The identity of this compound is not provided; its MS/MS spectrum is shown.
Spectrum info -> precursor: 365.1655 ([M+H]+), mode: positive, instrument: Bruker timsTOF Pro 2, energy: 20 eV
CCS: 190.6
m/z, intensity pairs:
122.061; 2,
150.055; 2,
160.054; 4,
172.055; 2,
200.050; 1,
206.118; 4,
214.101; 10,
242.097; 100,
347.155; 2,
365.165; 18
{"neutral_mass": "364.1569", "precursor_ion": "C17H25N4O3S+", "fragments": "242.097 C10H16N3O2S+; 214.101 C9H16N3OS+; 206.118 C12H16NO2+; 160.054 C5H10N3OS+", "formula": "C17H24N4O3S", "rdbe": "8", "groups": "amide; methoxy; thioether; benzene ring", "smiles": "CCCn1c(O)nnc1SC(C(=O)Nc1ccc(OC)cc1)C(C)C"}
